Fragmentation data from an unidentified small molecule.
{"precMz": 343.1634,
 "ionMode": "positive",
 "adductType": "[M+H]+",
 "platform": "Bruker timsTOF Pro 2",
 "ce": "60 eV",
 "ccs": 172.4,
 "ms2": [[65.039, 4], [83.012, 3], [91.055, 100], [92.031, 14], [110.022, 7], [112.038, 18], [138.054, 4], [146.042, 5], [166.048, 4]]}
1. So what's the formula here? C17H21F3N2O2
2. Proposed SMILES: CC(CCc1ccccc1)NC(=O)C1CC(=O)N(CC(F)(F)F)C1
3. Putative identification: 5-oxo-N-(4-phenylbutan-2-yl)-1-(2,2,2-trifluoroethyl)pyrrolidine-3-carboxamide
